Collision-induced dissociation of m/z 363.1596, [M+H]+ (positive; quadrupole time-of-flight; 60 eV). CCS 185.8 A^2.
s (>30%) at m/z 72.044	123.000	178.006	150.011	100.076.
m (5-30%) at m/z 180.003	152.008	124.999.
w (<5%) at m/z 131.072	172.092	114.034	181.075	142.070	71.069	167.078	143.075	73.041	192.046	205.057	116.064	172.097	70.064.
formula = C18H23ClN4O2
name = 4-(5-chloro-1H-indole-2-carbonyl)-N,N-diethylpiperazine-1-carboxamide
smiles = CCN(CC)C(=O)N1CCN(C(=O)c2cc3cc(Cl)ccc3[nH]2)CC1
